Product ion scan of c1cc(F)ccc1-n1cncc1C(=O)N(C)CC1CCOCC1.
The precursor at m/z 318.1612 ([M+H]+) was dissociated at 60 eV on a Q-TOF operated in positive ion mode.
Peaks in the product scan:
strong (>30%): 134.040
medium (5-30%): 107.030 109.045 [C7H6F+] 122.040 136.056 161.052 [C9H6FN2+] 162.059 [C9H7FN2+] 163.067 [C9H8FN2+] 189.046 [C10H6FN2O+]
weak (<5%): 95.028 [C6H4F+] 108.056 [C5H6N3+] 148.056
CCS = 176.1
